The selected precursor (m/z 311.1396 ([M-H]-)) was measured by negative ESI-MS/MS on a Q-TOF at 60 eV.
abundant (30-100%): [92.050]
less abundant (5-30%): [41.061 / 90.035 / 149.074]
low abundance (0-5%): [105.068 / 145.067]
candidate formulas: C16H22F2N2S (-1.0 ppm), C18H20N2O3 (-1.7 ppm), C14H24N4S2 (+8.5 ppm), C16H17FN6 (-9.6 ppm); 37 CHNOPSFCl formulas within 10 ppm
formula: C18H20N2O3
fragments: 92.050 C6H6N-, 90.035 C6H4N-
rdbe: 10
smiles: Cc1ccc(C)c(CN(C)C(=O)c2ccc(C(=O)O)c(C)n2)c1
